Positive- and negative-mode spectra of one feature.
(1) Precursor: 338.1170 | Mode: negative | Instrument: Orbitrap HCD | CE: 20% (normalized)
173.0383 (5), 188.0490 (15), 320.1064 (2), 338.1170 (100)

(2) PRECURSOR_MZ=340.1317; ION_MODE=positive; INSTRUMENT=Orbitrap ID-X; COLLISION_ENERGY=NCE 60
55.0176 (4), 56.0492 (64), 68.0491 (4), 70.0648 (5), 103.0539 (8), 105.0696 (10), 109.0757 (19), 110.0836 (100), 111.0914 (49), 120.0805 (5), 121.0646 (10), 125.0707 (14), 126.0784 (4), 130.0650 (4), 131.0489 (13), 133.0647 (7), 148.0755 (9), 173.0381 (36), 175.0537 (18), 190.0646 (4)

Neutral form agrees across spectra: 339.1243 from 338.1170 as [M-H]-, 339.1244 from 340.1317 as [M+H]+.
{"formula": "C15H21N3O4S", "fragments": "from the [M-H]- precursor, 188.0490 C6H10N3O2S-; 173.0383 C6H9N2O2S-", "smiles": "Cc1nn(C)c(C)c1S(=O)(=O)NCC1(O)CCCc2occc21"}
